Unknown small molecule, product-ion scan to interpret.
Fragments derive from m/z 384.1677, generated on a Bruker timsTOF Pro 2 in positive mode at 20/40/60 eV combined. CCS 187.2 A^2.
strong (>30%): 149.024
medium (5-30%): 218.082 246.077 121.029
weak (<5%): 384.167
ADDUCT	[M+H]+
FORMULA	C19H21N5O4
SMILES	C(=O)(C1CCCN1C(=O)c1ccc2c(c1)OCO2)N1CCn2nc(C)nc2C1
